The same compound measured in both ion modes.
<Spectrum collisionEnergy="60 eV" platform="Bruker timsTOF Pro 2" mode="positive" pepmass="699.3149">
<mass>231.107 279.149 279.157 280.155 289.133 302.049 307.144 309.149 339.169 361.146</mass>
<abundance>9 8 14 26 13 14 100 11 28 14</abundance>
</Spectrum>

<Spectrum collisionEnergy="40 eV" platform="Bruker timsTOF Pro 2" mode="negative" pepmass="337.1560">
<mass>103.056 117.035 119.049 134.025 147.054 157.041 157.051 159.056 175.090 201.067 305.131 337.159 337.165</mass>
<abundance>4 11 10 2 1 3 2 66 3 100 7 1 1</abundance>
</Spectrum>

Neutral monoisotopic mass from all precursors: 338.1628 from 699.3149 as [2M+Na]+; 338.1633 from 337.1560 as [M-H]-.
1. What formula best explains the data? C20H22N2O3
2. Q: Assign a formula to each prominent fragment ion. from the [M-H]- precursor, 305.131 C19H17N2O2-, 201.067 C11H9N2O2-, 159.056 C9H7N2O-, 119.049 C8H7O-, 117.035 C8H5O-
3. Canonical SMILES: COC(C)(C(=O)Nc1ccc2c(c1)CCCC(=O)N2)c1ccccc1
